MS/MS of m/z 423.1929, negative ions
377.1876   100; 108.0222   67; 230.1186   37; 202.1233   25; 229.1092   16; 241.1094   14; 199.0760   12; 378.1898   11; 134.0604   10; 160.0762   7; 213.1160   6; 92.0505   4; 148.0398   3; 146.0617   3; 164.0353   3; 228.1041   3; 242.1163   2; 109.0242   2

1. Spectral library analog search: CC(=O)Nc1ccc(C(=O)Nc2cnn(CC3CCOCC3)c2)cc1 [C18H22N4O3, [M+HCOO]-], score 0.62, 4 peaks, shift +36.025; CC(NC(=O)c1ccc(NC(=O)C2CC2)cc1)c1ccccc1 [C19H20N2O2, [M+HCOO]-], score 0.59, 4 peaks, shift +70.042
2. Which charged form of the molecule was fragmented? [M+HCOO]-
3. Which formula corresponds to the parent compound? C23H26N2O3
4. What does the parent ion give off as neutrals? CH2O2 (formic acid from the adduct) to 377.1876
5. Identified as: N-[(1,3-dihydro-2-benzofuran-5-yl)methyl]-1-(4-methylbenzoyl)piperidine-3-carboxamide
6. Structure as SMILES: Cc1ccc(C(=O)N2CCCC(C(=O)NCc3ccc4c(c3)COC4)C2)cc1
7. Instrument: Bruker timsTOF Pro 2
8. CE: 40 eV
9. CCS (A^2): 205.0
